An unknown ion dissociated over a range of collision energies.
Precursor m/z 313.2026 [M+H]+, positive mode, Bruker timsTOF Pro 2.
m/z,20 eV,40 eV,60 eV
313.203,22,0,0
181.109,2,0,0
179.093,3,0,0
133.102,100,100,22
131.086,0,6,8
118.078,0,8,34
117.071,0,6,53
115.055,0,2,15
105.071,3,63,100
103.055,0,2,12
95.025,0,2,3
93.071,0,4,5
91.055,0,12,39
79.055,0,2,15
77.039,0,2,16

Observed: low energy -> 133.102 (C10H13+) base peak; high energy -> 105.071 (C8H9+) base peak.
FRAGMENTS	133.102 C10H13+, 118.078 C9H10+, 117.071 C9H9+, 115.055 C9H7+, 105.071 C8H9+, 103.055 C8H7+, 91.055 C7H7+, 79.055 C6H7+
FORMULA	C18H24N4O
SMILES	c1[nH]ncc1C(=O)N1CCN(Cc2ccc(C(C)C)cc2)CC1
